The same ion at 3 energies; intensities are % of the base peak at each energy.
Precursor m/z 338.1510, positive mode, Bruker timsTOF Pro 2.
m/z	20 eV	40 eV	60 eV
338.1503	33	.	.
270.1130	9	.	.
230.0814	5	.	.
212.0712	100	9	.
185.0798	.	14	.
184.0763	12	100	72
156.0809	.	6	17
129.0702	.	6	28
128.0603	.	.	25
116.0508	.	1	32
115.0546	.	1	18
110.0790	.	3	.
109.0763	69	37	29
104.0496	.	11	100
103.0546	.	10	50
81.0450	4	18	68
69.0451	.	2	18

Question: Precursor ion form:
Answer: [M+H]+
Question: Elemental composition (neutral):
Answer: C19H19N3O3
Question: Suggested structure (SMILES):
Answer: CC(Cn1cccn1)OC(=O)c1nc(-c2ccccc2)oc1C1CC1
